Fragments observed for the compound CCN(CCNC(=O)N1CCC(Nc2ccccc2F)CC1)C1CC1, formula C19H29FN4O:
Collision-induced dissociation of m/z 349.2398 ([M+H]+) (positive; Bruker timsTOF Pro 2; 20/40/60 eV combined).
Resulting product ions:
Mass | height
84.0814 | 6
85.0404 | 2
99.0559 | 21
112.1129 | 3
113.0716 | 11
115.0872 | 4
125.0716 | 5
127.0871 | 2
150.0721 | 2
153.1031 | 17
155.1189 | 100
195.1301 | 11
264.1514 | 46
349.2407 | 37
Ion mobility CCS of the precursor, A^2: 191.0
